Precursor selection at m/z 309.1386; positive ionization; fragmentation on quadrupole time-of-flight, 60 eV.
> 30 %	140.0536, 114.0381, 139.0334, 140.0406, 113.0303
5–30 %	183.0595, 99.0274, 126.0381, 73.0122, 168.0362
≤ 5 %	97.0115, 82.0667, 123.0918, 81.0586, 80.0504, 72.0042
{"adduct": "[M+H]+", "formula": "C14H20N4O2S", "smiles": "o1nc(C)c(CNC(=O)NC(C)c2sc(C)nc2C)c1C"}
